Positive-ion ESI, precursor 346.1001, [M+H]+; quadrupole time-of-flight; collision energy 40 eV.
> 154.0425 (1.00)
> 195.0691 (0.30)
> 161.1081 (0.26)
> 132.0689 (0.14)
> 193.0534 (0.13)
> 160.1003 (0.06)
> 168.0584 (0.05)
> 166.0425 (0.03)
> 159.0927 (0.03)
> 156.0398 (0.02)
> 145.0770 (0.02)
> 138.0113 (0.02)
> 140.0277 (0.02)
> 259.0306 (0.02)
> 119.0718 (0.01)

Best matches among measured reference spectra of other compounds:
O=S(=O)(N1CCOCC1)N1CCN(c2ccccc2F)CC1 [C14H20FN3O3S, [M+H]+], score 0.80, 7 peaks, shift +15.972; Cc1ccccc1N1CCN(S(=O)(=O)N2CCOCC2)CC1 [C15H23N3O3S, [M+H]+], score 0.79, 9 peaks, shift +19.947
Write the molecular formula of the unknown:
C14H20ClN3O3S
What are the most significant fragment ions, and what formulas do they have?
195.0691 C10H12ClN2+; 193.0534 C10H10ClN2+; 161.1081 C10H13N2+; 154.0425 C8H9ClN+; 132.0689 C8H8N2+
From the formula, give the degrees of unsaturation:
6
Which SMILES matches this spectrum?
O=S(=O)(N1CCOCC1)N1CCN(c2ccccc2Cl)CC1
What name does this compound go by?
4-{[4-(2-chlorophenyl)piperazin-1-yl]sulfonyl}morpholine
